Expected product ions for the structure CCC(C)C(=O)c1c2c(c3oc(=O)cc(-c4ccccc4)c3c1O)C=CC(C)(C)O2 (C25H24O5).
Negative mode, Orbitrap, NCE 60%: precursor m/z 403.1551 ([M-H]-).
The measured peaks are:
mz <- c(125.060, 273.091, 303.064)
rel_int <- c(100, 99, 84)
